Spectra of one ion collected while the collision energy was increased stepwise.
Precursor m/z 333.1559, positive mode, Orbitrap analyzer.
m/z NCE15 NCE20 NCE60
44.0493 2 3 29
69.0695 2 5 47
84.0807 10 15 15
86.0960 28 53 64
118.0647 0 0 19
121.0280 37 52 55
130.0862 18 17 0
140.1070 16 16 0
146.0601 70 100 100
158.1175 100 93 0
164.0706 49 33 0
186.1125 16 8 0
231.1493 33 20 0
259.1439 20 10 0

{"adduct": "[M+H]+", "fragments": "186.1125 C9H16NO3+, 158.1175 C8H16NO2+, 140.1070 C8H14NO+, 130.0862 C6H12NO2+, 121.0280 C7H5O2+, 86.0960 C5H12N+, 84.0807 C5H10N+, 69.0695 C5H9+", "formula": "C16H20N4O4", "smiles": "CCC(C)C(NC(=O)C(C)n1nnc2ccccc2c1=O)C(=O)O", "name": "EiM07-17605"}
